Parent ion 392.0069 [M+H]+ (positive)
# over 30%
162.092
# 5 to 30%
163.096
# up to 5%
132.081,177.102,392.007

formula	C16H14BrN3O2S
groups	alcohol; aniline nitrogen; benzene ring; thiophene; aryl bromide
smiles	OCC1CN(Cc2nc(-c3cc(Br)cs3)no2)c2ccccc21
instrument	Bruker timsTOF Pro 2
collision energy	20 eV
ccs	184.7
